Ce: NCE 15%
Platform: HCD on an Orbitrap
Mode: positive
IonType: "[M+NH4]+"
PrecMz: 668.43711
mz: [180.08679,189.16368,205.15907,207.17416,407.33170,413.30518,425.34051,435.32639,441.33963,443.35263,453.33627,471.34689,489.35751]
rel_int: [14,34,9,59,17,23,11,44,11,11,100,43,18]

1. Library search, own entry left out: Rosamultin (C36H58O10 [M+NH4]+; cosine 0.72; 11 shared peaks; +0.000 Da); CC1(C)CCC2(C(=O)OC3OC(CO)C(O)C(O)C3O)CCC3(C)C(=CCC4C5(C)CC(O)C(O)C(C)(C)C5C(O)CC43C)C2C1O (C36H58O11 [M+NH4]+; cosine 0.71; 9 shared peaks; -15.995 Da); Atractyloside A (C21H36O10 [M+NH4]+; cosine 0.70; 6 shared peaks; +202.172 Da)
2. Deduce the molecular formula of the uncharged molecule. C36H58O10
3. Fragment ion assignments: 453.33627 C30H45O3+, 435.32639 C30H43O2+, 207.17416 C14H23O+
4. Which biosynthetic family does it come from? Terpenoids; Triterpenoids; Ursane and Taraxastane triterpenoids
5. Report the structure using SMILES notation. C12=CCC3C4(C)CCC(O)C(C)(CO)C4CCC3(C)C1(C)CCC1(C(=O)OC3OC(CO)C(O)C(O)C3O)CCC(C)C(C)(O)C21
6. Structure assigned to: Pedunculoside
